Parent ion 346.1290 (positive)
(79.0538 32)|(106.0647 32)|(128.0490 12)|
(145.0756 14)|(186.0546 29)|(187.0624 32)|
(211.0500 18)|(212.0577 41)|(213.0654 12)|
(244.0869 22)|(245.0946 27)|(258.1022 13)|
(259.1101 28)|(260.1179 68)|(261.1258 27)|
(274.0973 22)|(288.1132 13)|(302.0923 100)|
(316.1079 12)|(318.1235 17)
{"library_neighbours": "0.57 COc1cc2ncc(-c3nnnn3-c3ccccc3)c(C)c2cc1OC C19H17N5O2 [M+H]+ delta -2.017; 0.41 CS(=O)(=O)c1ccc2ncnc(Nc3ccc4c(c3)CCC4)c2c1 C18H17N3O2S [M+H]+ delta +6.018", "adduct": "[M+H]+", "candidate_formulas": "C13H22F3NO4S (-1.3 ppm), C19H15N5O2 (-2.5 ppm), C12H20FN7S2 (+3.4 ppm), C12H20N5O5P (+4.4 ppm); 30 CHNOPSFCl formulas within 5 ppm", "formula": "C19H15N5O2", "rdbe": "15", "groups": "benzene ring; pyridine", "smiles": "Cc1ccc(-n2nnnc2-c2cnc3cc4c(cc3c2C)OCO4)cc1", "instrument": "Orbitrap ID-X", "collision_energy": "NCE 60"}
